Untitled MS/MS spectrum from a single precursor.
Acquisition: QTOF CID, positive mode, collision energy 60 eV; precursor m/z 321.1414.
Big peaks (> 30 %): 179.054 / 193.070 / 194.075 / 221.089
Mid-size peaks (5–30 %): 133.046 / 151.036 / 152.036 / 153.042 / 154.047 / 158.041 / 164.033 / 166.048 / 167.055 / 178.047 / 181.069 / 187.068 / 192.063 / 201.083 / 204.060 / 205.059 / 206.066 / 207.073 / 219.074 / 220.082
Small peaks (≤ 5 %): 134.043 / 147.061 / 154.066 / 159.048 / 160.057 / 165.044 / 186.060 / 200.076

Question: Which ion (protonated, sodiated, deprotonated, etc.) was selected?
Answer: [M+H]+
Question: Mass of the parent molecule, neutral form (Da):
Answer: 320.1336
Question: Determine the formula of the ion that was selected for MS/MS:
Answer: C17H19F2N2O2+
Question: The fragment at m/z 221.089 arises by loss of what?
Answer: C5H8O2
Question: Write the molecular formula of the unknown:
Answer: C17H18F2N2O2
Question: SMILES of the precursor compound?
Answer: Cc1cc(N2CCOC3(CCOC3)C2)c2ccc(F)c(F)c2n1
